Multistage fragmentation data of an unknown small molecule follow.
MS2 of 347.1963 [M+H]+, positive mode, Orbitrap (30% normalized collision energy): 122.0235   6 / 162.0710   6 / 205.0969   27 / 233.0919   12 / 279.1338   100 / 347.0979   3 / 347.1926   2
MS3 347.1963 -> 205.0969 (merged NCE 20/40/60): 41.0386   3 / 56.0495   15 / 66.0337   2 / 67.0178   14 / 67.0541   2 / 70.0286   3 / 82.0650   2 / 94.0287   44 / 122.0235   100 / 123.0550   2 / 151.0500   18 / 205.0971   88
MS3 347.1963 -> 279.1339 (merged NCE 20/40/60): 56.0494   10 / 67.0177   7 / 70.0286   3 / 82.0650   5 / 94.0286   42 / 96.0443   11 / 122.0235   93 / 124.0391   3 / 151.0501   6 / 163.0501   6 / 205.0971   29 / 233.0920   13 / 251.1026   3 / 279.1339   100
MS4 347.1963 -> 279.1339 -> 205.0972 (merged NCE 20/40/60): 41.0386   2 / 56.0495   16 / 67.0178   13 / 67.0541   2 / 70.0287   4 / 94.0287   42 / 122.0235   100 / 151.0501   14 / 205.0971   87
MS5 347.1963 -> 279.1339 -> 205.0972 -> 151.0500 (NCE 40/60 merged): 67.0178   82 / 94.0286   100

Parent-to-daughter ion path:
C19H27N2O4+ -(C8H14O2)-> C11H13N2O2+
C19H27N2O4+ -(C5H8)-> C14H19N2O4+ -(C3H6O2)-> C11H13N2O2+ -(C4H6)-> C7H7N2O2+
1. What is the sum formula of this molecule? C19H26N2O4
2. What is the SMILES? CCOC(=O)C1CCN(C(=O)c2ccnc(OC3CCCC3)c2)CC1
